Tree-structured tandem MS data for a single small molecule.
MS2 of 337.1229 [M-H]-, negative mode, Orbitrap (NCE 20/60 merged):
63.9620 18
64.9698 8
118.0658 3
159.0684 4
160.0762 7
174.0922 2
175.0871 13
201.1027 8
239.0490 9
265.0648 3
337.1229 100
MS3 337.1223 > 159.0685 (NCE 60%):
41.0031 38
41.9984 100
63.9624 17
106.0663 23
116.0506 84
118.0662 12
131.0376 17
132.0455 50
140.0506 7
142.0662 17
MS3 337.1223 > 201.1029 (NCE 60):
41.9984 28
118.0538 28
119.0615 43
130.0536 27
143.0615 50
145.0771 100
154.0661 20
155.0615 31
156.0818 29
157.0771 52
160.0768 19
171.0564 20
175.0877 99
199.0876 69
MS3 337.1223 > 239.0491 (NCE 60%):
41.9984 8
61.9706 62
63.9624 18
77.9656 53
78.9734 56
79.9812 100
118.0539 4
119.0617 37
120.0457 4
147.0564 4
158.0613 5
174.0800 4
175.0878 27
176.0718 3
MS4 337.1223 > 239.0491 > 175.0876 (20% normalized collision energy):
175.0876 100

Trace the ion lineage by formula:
C16H21N2O4S- -(C6H12NO3S)-> C10H9NO-
C16H21N2O4S- -(C6H10O)-> C10H11N2O3S-
formula: C16H22N2O4S
smiles: O=C1CCCc2cc(S(=O)(=O)NC3CCC(O)CC3)ccc2N1
